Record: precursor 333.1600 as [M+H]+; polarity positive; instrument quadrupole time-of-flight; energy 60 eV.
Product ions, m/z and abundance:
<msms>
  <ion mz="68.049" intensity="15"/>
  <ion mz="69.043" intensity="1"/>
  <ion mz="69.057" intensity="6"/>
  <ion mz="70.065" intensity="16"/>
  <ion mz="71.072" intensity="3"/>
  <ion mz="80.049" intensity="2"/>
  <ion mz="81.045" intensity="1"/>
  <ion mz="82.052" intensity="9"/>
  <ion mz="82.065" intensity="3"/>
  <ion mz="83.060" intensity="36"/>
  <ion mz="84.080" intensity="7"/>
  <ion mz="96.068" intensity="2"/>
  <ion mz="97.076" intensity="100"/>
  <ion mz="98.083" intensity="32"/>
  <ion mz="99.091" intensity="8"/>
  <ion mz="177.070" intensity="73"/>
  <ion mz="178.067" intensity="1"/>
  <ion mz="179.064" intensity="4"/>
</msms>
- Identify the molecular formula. C13H24N4O4S
- Identify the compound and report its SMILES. C1CN(CC(=O)NC2CCCCNC2=O)CCN1S(C)(=O)=O
